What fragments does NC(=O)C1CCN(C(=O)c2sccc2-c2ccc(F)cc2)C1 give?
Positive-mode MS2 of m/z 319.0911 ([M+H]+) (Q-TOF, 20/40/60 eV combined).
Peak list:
{"moz": [133.0458, 177.0175, 205.0131, 319.0915],
 "abundance": [43, 11, 100, 5],
 "ion": ["", "C10H6FS+", "C11H6FOS+", "C16H16FN2O2S+"]}
